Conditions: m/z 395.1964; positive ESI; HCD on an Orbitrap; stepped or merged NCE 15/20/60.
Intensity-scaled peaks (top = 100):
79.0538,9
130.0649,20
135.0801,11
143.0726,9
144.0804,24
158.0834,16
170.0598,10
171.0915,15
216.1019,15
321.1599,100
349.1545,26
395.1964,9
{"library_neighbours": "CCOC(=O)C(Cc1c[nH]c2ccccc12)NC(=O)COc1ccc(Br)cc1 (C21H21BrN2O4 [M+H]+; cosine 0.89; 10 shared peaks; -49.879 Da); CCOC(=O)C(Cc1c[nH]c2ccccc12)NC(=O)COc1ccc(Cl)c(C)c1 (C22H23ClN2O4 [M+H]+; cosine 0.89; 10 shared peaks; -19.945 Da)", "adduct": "[M+H]+", "candidate_formulas": "C23H26N2O4 (-0.3 ppm), C16H31F4O4P (-1.2 ppm), C16H32ClN4O3P (-2.4 ppm), C21H31O5P (-4.5 ppm); 47 CHNOPSFCl formulas within 5 ppm", "formula": "C23H26N2O4", "fragments": "349.1545 C21H21N2O3+, 321.1599 C20H21N2O2+, 144.0804 C10H10N+", "smiles": "CCOC(=O)C(Cc1c[nH]c2ccccc12)NC(=O)COc1ccc(CC)cc1"}
